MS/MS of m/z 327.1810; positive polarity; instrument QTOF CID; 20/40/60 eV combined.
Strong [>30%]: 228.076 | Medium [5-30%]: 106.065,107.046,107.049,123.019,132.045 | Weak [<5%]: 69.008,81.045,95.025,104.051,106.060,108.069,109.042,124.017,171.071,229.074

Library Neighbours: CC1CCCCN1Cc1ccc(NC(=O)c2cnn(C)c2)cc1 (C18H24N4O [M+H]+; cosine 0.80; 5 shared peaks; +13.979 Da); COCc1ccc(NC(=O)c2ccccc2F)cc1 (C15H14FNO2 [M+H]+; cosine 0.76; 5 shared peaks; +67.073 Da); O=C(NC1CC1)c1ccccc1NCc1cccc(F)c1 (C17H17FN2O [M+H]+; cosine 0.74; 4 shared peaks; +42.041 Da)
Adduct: [M+H]+
Candidate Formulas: C18H22N4O2 (-1.7 ppm), C15H31FO2S2 (-3.8 ppm), C13H25F3N4S (-4.5 ppm); 31 CHNOPSFCl formulas within 10 ppm
Formula: C18H22N4O2
Precursor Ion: C18H23N4O2+
Fragments: 228.076 C12H10N3O2+, 132.045 C8H6NO+, 123.019 C5H3N2O2+, 106.065 C7H8N+, 104.051 C7H6N+
Smiles: CC1CCN(Cc2ccc(NC(=O)c3ccc(=O)[nH]n3)cc2)CC1
Name: N-{4-[(4-methylpiperidin-1-yl)methyl]phenyl}-6-oxo-1,6-dihydropyridazine-3-carboxamide
